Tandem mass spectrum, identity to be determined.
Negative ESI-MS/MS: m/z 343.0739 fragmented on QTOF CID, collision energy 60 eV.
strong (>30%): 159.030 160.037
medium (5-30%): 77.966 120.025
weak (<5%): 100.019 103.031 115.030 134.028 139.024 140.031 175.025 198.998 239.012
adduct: [M-H]-
formula: C15H15F3N2O2S
smiles: Cc1ccccc1CNc1ccc(S(N)(=O)=O)c(C(F)(F)F)c1
name: 4-{[(2-methylphenyl)methyl]amino}-2-(trifluoromethyl)benzene-1-sulfonamide
